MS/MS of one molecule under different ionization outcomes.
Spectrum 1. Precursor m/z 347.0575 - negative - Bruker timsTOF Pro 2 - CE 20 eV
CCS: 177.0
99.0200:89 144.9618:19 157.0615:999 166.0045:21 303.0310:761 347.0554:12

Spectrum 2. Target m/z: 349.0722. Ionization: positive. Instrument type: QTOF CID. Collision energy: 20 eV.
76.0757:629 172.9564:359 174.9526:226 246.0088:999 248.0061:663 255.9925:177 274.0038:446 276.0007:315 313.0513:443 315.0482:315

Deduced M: 348.0648 from 347.0575 as [M-H]-, 348.0649 from 349.0722 as [M+H]+.
formula	C14H18Cl2N2O4
fragments	from the [M+H]+ precursor, 313.0513 C14H15Cl2N2O2+, 274.0038 C11H10Cl2NO3+, 246.0088 C10H10Cl2NO2+, 172.9564 C7H3Cl2O+, 76.0757 C3H10NO+
smiles	CC(O)CNC(=O)C(NC(=O)c1cc(Cl)ccc1Cl)C(C)O
